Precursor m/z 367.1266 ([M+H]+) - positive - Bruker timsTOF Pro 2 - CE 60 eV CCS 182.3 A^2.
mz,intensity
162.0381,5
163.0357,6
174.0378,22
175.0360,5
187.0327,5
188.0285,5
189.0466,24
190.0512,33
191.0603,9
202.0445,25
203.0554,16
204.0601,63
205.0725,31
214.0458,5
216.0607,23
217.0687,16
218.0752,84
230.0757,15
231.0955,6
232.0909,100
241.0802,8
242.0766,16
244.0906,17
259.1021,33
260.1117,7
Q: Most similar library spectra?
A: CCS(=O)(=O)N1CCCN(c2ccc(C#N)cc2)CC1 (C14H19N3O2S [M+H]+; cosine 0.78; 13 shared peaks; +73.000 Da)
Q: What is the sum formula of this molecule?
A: C16H22N4O2S2
Q: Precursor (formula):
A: C16H23N4O2S2+
Q: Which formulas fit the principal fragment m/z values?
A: 259.1021 C13H15N4S+; 232.0909 C12H14N3S+; 218.0752 C11H12N3S+; 204.0601 C10H10N3S+; 202.0445 C10H8N3S+
Q: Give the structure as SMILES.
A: CS(=O)(=O)NC1CCN(c2ncnc3sc4c(c23)CCCC4)CC1
